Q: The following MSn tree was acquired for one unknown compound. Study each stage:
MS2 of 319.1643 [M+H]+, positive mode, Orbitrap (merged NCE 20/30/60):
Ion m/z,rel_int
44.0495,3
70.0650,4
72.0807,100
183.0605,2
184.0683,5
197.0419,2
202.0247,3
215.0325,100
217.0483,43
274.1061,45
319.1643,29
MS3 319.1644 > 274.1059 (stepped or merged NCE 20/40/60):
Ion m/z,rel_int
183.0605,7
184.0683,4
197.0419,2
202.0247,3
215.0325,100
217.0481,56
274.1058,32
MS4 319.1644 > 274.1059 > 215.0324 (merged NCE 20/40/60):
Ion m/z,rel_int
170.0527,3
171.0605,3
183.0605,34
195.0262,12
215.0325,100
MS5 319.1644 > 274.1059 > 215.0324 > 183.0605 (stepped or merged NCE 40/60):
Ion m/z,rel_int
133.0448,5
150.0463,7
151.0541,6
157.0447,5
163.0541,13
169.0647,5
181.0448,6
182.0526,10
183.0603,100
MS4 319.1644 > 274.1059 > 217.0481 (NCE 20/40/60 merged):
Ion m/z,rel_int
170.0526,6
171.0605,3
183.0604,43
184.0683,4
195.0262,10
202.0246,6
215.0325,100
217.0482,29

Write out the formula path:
C18H24FN2S+ -(C2H7N)-> C16H17FNS+ -(C3H9N)-> C13H8FS+ -(S)-> C13H8F+
C18H24FN2S+ -(C2H7N)-> C16H17FNS+ -(C3H7N)-> C13H10FS+
So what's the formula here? C18H23FN2S
Resolved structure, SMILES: CN(C)CCN(C)Cc1ccccc1Sc1ccccc1F
